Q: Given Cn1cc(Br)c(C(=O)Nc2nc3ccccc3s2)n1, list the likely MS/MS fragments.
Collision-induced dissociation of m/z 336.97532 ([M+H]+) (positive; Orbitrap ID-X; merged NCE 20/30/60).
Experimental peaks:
(80.03672, 11) "C4H4N2+" / (131.94420, 3) / (152.01638, 2) / (186.95008, 100) "C5H4BrN2O+" / (318.96500, 6) "C12H8BrN4S+" / (336.97528, 85) "C12H10BrN4OS+"
